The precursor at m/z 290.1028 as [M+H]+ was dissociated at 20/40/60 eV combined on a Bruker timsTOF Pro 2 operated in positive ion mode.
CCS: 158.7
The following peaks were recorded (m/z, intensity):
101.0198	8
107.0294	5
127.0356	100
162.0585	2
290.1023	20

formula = C13H17F2NO2S
fragments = 127.0356 C7H5F2+, 107.0294 C7H4F+
smiles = C(C)N(Cc1cccc(F)c1F)C1CCS(=O)(=O)C1
